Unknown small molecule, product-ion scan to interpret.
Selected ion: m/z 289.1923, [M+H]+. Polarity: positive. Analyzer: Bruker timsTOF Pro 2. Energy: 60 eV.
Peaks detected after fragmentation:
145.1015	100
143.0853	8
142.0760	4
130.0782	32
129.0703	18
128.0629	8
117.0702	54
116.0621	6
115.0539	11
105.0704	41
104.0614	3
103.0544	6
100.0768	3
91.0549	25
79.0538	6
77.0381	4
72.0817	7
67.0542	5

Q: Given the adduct [M+H]+, what is the neutral mass? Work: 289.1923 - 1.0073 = 288.1850 Da.
Elemental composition C17H24N2O2 (+4.3 ppm, RDBE 7), picked from 13 formulas within 10 ppm.
Annotated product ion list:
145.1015 C11H13+, loss of C6H12N2O2
130.0782 C10H10+, loss of C7H15N2O2
117.0702 C9H9+, loss of C8H16N2O2
105.0704 C8H9+, loss of C9H16N2O2
91.0549 C7H7+, loss of C10H18N2O2; benzyl/tropylium
Assign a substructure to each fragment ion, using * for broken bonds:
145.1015 *Cc1ccc2c(c1)CCCC2
130.0782 *c1ccc2c(c1)CCCC2
Solution: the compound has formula C17H24N2O2 and SMILES CC(C)(CNC(=O)Cc1ccc2c(c1)CCCC2)C(N)=O.
